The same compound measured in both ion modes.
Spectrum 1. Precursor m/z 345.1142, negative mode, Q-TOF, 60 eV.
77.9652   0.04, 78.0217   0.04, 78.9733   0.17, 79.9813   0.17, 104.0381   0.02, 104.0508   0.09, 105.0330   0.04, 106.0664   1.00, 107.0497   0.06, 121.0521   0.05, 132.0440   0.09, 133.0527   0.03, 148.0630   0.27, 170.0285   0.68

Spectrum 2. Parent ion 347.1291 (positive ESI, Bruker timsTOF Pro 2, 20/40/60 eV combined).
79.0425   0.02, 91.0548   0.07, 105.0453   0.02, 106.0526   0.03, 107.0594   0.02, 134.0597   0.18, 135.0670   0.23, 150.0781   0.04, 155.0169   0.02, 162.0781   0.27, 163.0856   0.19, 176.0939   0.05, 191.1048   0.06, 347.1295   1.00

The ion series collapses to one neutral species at 346.1215 from 345.1142 as [M-H]-, 346.1218 from 347.1291 as [M+H]+.
{"formula": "C15H18N6O2S", "fragments": "from the [M-H]- precursor, 170.0285 C7H8NO2S-; 148.0630 C6H6N5-; 121.0521 C5H5N4-; 79.9813 H2NO2S-; 78.9733 HNO2S-", "name": "4-methyl-N-[2-({2-methyl-[1,2,4]triazolo[1,5-b]pyridazin-6-yl}amino)ethyl]benzene-1-sulfonamide", "smiles": "Cc1ccc(S(=O)(=O)NCCNc2ccc3nc(C)nn3n2)cc1"}
